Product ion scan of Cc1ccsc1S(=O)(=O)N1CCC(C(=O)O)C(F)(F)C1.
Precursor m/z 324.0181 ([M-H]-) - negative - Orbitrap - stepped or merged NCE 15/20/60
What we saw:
abundant, above 30% of base peak: 97.0112 / 160.9729 / 260.0213
less abundant, 5-30%: 56.9800 / 63.9620 / 324.0177
low abundance, below 5%: 62.9883 / 64.9698 / 70.9957 / 96.0036 / 97.9827 / 141.0011
